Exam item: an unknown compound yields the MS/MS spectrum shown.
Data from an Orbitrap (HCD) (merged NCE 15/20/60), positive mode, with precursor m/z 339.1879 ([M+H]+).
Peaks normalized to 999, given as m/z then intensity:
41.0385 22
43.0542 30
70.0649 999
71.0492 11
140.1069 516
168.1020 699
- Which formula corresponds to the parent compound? C18H24F2N2O2
- What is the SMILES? CCN(Cc1c(F)cccc1F)C(=O)C1CCCN1C(=O)C(C)C
